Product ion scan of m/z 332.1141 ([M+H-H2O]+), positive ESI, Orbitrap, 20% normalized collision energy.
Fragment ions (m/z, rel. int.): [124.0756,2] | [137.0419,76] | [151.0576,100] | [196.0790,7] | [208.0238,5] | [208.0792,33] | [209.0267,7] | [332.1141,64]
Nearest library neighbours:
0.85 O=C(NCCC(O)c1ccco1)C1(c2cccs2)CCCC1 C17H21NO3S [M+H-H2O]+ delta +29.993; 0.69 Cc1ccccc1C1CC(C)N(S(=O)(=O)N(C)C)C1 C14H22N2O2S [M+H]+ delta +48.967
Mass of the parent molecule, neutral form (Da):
349.1170
What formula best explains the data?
C18H23NO2S2
Top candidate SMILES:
c1ccsc1C1(C(=O)NCC(C)(O)Cc2ccsc2)CCCC1
